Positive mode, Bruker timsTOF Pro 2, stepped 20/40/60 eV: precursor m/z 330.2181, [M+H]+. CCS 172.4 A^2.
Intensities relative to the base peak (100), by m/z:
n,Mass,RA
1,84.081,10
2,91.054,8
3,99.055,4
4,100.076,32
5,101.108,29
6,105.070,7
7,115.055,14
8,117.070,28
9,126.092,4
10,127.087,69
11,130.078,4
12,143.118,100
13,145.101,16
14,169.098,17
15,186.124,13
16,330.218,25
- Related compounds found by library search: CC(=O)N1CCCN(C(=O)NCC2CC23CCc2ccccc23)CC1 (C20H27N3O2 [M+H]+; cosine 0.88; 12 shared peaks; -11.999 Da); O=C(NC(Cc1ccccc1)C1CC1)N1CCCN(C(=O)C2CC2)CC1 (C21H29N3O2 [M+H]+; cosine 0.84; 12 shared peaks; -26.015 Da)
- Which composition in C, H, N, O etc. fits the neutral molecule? C19H27N3O2
- Major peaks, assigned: 143.118 C7H15N2O+; 127.087 C6H11N2O+; 100.076 C5H10NO+
- SMILES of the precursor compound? CC(=O)N1CCCN(C(=O)NCC2(c3ccccc3C)CC2)CC1
- Assigned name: 4-acetyl-N-{[1-(2-methylphenyl)cyclopropyl]methyl}-1,4-diazepane-1-carboxamide
